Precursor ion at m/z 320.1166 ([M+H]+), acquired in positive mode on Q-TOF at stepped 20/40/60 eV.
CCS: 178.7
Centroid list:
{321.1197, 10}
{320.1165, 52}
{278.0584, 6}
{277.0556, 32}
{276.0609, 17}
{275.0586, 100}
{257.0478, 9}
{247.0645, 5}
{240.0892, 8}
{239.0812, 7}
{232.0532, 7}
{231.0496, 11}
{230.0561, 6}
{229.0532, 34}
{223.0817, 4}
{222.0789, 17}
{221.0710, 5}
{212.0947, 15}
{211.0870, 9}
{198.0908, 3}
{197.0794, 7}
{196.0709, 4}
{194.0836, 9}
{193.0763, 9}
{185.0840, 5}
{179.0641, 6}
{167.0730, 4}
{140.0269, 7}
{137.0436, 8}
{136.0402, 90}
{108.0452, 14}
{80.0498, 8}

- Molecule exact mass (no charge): 319.1088
- What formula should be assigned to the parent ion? C16H19ClN3O2+
- Annotate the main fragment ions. 275.0586 C14H12ClN2O2+; 257.0478 C14H10ClN2O+; 229.0532 C13H10ClN2+; 211.0870 C13H11N2O+; 194.0836 C13H10N2+; 193.0763 C13H9N2+; 136.0402 C7H6NO2+; 108.0452 C6H6NO+
- Peak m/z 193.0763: C13H9N2+
- Which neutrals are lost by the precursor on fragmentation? C2H7N (dimethylamine or ethylamine) to 275.0586
- Top-ranked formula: C16H18ClN3O2
- RDBE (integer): 9
- Annotated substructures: amide; tertiary amine; benzene ring; pyridine; aryl chloride
- Annotated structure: Cc1ccc(C(=O)Nc2ccc(Cl)c(CN(C)C)c2)c(=O)[nH]1
